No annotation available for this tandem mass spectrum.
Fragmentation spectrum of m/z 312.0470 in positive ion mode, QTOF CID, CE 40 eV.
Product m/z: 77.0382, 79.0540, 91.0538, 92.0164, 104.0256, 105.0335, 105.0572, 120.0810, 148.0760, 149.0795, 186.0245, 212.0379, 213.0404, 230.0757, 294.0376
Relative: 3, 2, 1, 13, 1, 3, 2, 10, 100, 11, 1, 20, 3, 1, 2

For [M+H]+ the neutral molecule weighs 312.0470 - 1.0073 = 311.0397.
My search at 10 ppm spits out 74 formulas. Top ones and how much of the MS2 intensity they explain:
C12H13N3O3S2 -0.4 ppm, 100%
C11H15ClFNO4S +0.9 ppm, 100%
C9H11F2N3O5S +3.1 ppm, 100%
C9H14FN3O4S2 -4.0 ppm, 100%
C7H8F3N7O2S -4.8 ppm, 100%
Coverage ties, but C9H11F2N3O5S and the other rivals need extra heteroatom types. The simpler C12H13N3O3S2 is right (-0.4 ppm; RDBE 8).
Identify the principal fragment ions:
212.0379 C9H10NO3S+, loss of C3H4N2S
92.0164 C2H6NOS+, loss of C10H8N2O2S
77.0382 C6H5+, loss of C6H9N3O3S2; phenyl
Fragment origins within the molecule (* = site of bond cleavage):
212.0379 *C(=O)c1ccc(S(=O)(=O)N(C)C)cc1
77.0382 *c1ccc(*)cc1
Answer: C12H13N3O3S2, C(=O)(Nc1nccs1)c1ccc(S(=O)(=O)N(C)C)cc1
Similar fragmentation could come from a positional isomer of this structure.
